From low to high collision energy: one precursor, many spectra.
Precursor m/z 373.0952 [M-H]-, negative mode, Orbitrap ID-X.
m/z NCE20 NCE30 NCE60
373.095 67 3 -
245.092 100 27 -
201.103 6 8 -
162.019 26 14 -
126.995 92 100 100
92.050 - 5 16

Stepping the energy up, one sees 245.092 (C13H13N2O3-) lose its lead to 126.995 (C6H4ClO-).
Q: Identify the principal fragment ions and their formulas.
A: 245.092 C13H13N2O3-, 162.019 C8H4NO3-, 126.995 C6H4ClO-, 92.050 C6H6N-
Q: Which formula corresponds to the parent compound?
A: C19H19ClN2O4
Q: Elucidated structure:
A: C1(Oc2ccccc2Cl)CCN(C(=O)Nc2cccc(C(=O)O)c2)CC1
